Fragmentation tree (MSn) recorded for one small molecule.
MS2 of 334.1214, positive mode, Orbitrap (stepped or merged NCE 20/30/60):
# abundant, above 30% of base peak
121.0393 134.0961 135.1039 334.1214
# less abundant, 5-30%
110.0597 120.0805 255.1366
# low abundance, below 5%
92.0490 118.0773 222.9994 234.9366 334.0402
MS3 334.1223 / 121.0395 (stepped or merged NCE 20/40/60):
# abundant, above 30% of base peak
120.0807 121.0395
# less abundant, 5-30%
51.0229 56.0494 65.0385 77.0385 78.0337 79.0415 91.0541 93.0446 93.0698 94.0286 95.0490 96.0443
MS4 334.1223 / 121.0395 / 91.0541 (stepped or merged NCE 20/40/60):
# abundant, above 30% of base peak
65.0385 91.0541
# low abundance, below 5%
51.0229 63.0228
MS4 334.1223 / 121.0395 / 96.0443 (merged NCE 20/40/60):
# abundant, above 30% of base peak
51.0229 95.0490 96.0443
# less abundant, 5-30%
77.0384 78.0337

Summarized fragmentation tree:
C16H20N3O3S+, minus C10H15NO2S gives C6H5N2O+
adduct: [M+H]+
formula: C16H19N3O3S
smiles: Cc1ccc(C)c(N(CC(=O)Nc2cccnc2)S(C)(=O)=O)c1
name: 2-[2,5-dimethyl(methylsulfonyl)anilino]-N-(3-pyridinyl)acetamide
